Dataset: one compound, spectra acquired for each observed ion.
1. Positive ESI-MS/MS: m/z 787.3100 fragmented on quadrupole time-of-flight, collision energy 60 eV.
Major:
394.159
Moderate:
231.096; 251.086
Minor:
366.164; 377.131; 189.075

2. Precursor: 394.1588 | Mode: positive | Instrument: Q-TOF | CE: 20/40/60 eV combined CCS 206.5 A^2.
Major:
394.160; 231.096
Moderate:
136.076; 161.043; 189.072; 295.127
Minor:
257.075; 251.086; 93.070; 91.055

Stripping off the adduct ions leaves 393.1514 from 787.3100 as [2M+H]+; 393.1515 from 394.1588 as [M+H]+.
Formula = C22H23N3O2S
Fragments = from the [2M+H]+ precursor, 394.159 C22H24N3O2S+, 366.164 C21H24N3OS+, 231.096 C13H15N2S+
Smiles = Cc1sc(NC(=O)C23CC4CC(C(=O)N2)C3C4)nc1-c1ccc2c(c1)CCC2
